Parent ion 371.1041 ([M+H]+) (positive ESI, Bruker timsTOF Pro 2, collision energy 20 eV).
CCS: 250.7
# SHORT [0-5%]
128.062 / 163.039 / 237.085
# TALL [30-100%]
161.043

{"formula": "C17H17F3N2O2S", "smiles": "CC(NC(=O)C1CCC(C(F)(F)F)NC1=O)c1cc2ccccc2s1", "name": "N-[1-(1-benzothiophen-2-yl)ethyl]-2-oxo-6-(trifluoromethyl)piperidine-3-carboxamide"}
